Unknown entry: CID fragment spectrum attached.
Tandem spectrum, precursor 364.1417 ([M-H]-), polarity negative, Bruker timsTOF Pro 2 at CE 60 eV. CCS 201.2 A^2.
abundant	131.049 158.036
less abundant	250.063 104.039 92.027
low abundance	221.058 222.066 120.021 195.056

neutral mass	365.1488
precursor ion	C19H18N5O3-
fragments	131.049 C9H7O-
formula	C19H19N5O3
rdbe	13
groups	amide, benzene ring
smiles	O=C(Nc1ccc(-n2cnnn2)cc1)c1ccc(OCC2CCCO2)cc1
